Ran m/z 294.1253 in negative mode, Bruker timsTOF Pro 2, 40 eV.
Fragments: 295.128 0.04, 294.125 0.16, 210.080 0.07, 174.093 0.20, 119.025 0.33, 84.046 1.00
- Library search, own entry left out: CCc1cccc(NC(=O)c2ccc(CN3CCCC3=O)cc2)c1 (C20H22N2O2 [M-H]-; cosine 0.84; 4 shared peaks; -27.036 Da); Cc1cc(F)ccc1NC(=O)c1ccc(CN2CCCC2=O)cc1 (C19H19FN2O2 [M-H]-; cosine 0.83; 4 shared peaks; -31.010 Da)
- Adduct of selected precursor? [M-H]-
- Candidate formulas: C17H17N3O2 (+1.7 ppm), C11H19F2N3O4 (-6.1 ppm), C15H16F3N3 (+10.0 ppm); 24 CHNOPSFCl formulas within 10 ppm
- Predicted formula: C17H17N3O2
- Assigned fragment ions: 210.080 C13H10N2O-, 174.093 C11H12NO-, 119.025 C6H3N2O-, 84.046 C4H6NO-
- Degrees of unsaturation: 11
- Name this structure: 3-[(2-oxopyrrolidin-1-yl)methyl]-N-(pyridin-3-yl)benzamide
- Give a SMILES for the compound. O=C(Nc1cccnc1)c1cccc(CN2CCCC2=O)c1
